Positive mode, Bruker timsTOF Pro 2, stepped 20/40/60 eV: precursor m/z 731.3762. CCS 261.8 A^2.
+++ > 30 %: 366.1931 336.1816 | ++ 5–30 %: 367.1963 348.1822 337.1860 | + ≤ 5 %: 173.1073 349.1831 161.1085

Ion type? [2M+H]+
MolecularFormula: C20H23N5O2
What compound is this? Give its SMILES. O1CCC2(CC1)c1ncn(C)c1CCN2C(=O)Cc1ccc2cn[nH]c2c1
Which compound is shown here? 2-(1H-indazol-6-yl)-1-{1-methyl-1,5,6,7-tetrahydrospiro[imidazo[4,5-c]pyridine-4,4'-oxan]-5-yl}ethan-1-one
